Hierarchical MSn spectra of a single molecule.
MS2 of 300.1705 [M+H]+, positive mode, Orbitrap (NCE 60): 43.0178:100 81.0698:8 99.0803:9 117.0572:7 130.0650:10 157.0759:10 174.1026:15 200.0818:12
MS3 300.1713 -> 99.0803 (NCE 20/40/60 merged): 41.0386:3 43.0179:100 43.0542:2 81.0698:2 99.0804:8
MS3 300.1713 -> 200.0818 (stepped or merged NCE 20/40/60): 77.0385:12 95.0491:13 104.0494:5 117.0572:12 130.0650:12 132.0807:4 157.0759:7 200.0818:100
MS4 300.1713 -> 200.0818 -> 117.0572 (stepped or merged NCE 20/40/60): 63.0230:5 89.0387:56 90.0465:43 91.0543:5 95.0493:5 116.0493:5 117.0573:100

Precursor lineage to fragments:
C17H22N3O2+ -(C11H11N3O)-> C6H11O+
C17H22N3O2+ -(C6H12O)-> C11H10N3O+
Question: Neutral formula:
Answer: C17H21N3O2
Question: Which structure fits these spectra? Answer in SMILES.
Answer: Cc1cn(-c2ccccc2)nc1NC(=O)C1OC(C)CC1C
